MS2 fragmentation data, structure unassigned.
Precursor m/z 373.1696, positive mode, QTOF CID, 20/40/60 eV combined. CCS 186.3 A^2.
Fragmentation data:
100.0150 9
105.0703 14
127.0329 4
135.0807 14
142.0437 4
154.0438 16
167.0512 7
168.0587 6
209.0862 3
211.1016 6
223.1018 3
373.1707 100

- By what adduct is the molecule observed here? [M+H]+
- Which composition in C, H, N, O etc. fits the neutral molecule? C19H24N4O2S
- Best-matching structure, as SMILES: Cc1cc(C)cc(OCC(=O)N2CCN(c3nc(C4CC4)ns3)CC2)c1
